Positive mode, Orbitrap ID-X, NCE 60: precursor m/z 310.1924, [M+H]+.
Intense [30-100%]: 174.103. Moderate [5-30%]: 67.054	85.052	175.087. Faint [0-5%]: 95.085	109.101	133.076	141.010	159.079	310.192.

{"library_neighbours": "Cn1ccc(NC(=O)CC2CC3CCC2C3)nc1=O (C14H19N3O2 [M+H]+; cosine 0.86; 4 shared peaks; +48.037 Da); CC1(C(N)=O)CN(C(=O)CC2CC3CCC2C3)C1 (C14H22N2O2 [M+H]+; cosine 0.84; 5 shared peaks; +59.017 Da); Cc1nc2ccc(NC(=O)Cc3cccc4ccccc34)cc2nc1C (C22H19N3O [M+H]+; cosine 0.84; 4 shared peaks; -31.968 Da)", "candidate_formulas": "C16H24FN3O2 (-0.4 ppm), C11H25ClFN7 (+2.3 ppm), C19H23N3O (+3.3 ppm); 8 CHNOPSFCl formulas within 5 ppm", "formula": "C19H23N3O", "smiles": "Cc1nc2ccc(NC(=O)CC3CC4CCC3C4)cc2nc1C"}
